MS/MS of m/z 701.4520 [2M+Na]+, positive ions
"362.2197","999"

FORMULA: C21H29N3O
FRAGMENTS: 362.2197 C21H29N3NaO+
INSTRUMENT: Bruker timsTOF Pro 2
COLLISION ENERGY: 20/40/60 eV combined
CCS: 274.5
